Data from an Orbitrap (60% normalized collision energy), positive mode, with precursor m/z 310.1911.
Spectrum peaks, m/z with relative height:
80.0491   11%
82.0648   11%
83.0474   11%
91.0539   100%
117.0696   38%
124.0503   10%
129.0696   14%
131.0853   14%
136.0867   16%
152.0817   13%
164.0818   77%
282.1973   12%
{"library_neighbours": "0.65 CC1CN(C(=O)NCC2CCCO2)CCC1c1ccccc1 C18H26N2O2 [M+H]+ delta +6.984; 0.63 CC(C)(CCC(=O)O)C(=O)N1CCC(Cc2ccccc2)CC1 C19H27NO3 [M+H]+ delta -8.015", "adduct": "[M+H]+", "formula": "C19H23N3O", "groups": "benzene ring; piperidine", "name": "3-(4-benzylpiperidin-1-yl)-1-cyclopropyl-1,2-dihydropyrazin-2-one", "smiles": "c1cnc(N2CCC(Cc3ccccc3)CC2)c(=O)n1C1CC1"}
